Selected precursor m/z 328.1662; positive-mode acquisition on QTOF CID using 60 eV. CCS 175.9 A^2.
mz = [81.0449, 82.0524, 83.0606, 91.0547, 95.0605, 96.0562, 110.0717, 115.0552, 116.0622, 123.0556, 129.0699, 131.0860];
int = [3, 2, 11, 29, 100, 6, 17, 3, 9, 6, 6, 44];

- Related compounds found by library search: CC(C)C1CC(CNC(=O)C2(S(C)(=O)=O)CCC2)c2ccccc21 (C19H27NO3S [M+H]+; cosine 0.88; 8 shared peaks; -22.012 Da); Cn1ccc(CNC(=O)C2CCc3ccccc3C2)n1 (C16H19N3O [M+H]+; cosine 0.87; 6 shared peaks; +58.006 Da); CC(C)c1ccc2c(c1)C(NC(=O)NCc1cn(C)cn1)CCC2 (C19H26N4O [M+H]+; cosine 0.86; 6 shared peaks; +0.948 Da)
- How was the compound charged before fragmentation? [M+H]+
- Which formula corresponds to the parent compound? C18H21N3O3
- Can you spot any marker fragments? 91.0547 = benzyl/tropylium
- Identify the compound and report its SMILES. Cn1nccc1C(NC(=O)CC1CCCc2ccccc21)C(=O)O
- Record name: 2-(1-methyl-1H-pyrazol-5-yl)-2-[2-(1,2,3,4-tetrahydronaphthalen-1-yl)acetamido]acetic acid
